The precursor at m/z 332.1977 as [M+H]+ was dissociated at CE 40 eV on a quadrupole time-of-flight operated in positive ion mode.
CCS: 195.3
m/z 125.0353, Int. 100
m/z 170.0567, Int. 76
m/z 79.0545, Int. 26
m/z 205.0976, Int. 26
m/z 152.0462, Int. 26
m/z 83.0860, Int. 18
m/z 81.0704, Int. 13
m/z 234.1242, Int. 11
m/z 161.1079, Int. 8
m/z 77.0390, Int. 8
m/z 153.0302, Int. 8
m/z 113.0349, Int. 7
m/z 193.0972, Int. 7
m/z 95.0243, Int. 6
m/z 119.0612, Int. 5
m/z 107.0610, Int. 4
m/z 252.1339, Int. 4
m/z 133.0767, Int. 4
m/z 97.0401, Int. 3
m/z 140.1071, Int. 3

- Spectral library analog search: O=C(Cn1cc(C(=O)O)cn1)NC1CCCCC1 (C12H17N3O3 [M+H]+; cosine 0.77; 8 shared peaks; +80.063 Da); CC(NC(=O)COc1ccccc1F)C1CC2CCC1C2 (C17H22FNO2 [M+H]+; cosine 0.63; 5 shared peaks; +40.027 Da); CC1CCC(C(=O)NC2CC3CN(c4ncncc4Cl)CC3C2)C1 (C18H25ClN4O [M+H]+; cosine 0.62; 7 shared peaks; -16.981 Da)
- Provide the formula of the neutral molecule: C18H25N3O3
- Peak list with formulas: 170.0567 C6H8N3O3+, 125.0353 C5H5N2O2+, 79.0545 C6H7+
- Product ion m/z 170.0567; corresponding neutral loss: C12H18
- Translate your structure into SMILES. O=C(Cn1cc(C(=O)OC2(C3CC3)CC2)cn1)NC1CCCCC1
